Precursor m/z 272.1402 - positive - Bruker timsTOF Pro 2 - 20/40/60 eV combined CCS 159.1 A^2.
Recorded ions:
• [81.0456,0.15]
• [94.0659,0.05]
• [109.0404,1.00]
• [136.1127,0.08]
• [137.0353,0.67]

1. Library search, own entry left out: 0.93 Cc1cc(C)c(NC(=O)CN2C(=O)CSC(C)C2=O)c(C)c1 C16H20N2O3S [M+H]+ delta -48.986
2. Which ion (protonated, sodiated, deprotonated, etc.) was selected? [M+H]+
3. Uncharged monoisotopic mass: 271.1321
4. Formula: C15H17N3O2
5. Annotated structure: CC(C)N(C(=O)Cn1ncccc1=O)c1ccccc1
6. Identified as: 2-(6-oxo-1,6-dihydropyridazin-1-yl)-N-phenyl-N-(propan-2-yl)acetamide
